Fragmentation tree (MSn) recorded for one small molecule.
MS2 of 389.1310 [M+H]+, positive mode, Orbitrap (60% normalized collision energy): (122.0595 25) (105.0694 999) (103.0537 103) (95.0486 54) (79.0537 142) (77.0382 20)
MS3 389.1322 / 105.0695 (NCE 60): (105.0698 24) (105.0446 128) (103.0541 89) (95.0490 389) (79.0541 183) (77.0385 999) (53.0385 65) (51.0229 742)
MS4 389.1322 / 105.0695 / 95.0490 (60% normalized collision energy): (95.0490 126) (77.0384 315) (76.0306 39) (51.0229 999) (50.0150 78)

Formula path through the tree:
C23H21N2O2S+, minus C15H12N2O2S gives C8H9+
Question: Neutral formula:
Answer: C23H20N2O2S
Question: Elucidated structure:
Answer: Oc1ccc(-c2csc(=Nc3ccccc3)n2CCc2ccccc2)c(O)c1
